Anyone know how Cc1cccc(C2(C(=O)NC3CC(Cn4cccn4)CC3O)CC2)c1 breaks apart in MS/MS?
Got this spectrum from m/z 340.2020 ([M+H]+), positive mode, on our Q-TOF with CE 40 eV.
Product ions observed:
tall (30-100%) at m/z 131.0865.
medium (5-30%) at m/z 69.0452, 79.0548, 91.0549, 116.0628, 129.0703.
short (0-5%) at m/z 77.0388, 115.0547.
CCS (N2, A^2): 185.8
